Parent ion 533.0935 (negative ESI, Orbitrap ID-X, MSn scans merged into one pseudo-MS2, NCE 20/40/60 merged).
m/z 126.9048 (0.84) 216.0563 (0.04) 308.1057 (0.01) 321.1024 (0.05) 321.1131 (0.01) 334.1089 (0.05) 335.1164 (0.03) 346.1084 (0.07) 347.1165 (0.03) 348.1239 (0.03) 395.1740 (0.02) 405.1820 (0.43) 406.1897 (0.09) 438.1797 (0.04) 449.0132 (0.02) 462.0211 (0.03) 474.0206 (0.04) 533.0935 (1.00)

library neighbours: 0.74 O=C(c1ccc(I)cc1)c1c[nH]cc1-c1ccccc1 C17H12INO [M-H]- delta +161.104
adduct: [M-H]-
formula: C25H23IN6
neutral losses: I (an iodine radical) to 406.1897, HI (hydrogen iodide) to 405.1820
groups: tertiary amine; aniline nitrogen; benzene ring; piperazine; imidazole
smiles: CN1CCN(c2ccc3nc(-c4ccc5nc(-c6ccccc6I)[nH]c5c4)[nH]c3c2)CC1
name: ortho-iodoHoechst 33258
